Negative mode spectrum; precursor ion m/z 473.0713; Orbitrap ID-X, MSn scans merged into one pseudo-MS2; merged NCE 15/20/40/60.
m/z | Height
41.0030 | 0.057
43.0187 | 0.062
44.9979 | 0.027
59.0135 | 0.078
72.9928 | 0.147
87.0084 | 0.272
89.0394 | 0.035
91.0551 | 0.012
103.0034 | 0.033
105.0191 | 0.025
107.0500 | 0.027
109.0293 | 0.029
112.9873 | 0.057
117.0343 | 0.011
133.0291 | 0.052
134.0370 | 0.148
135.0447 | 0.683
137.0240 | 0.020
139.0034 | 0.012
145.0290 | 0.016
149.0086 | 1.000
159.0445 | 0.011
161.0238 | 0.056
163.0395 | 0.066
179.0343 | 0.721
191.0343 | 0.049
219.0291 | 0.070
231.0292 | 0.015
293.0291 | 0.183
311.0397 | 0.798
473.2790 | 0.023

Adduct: [M-H]-
Formula: C22H18O12
Class: Organic acids and derivatives > Carboxylic acids and derivatives > Tetracarboxylic acids and derivatives
Smiles: c1cc(O)c(O)cc1C=CC(=O)OC(C(=O)O)C(OC(=O)C=Cc1ccc(O)c(O)c1)C(=O)O
Name: Chicoric acid
Main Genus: Echinacea
